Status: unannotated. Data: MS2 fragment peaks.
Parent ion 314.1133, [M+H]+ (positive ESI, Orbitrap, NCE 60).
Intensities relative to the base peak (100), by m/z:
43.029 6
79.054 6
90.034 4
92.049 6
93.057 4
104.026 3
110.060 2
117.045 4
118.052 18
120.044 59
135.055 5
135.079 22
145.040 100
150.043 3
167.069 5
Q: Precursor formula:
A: C16H16N3O4+
Q: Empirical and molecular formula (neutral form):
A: C16H15N3O4
Q: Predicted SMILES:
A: NC(N)=Nc1ccc(C(=O)Oc2ccc(CC(=O)O)cc2)cc1
